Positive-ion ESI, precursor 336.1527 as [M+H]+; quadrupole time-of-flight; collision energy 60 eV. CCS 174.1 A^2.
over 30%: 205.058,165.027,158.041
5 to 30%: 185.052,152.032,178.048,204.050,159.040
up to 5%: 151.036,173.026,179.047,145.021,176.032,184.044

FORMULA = C17H19F2N3O2
SMILES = COC1CC(C(=O)N2CCCC2)N(c2c(F)cc(C#N)cc2F)C1
